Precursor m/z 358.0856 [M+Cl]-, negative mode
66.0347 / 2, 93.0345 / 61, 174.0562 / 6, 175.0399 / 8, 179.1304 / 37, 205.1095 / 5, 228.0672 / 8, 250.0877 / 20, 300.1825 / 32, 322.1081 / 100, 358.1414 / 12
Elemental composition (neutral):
C19H17NO4
Functional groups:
amide, benzene ring
Structure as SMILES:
Cc1cc(=O)oc2cc(NC(=O)C(C)Oc3ccccc3)ccc12
Instrument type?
Orbitrap ID-X
Which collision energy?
stepped or merged NCE 15/20/60
